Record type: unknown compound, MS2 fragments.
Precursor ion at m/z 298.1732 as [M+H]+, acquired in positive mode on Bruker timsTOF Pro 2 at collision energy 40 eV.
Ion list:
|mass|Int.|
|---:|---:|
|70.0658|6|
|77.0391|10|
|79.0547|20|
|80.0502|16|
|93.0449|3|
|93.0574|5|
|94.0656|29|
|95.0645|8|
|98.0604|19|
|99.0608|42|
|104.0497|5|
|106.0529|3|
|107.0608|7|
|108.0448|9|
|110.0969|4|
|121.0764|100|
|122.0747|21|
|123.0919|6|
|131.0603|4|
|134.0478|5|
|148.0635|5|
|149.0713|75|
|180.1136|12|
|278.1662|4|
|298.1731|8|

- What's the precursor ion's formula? C15H22F2N3O+
- Fragment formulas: 180.1136 C9H14N3O+, 149.0713 C8H9N2O+, 121.0764 C7H9N2+, 99.0608 C6H8F+, 98.0604 C5H8NO+, 94.0656 C6H8N+, 79.0547 C6H7+, 77.0391 C6H5+
- Label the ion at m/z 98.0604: C5H8NO+
- Assign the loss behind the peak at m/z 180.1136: C6H8F2
- Formula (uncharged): C15H21F2N3O
- SMILES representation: CN(C(=O)C1CC1c1cnn(C)c1)C1CCC(F)(F)CC1
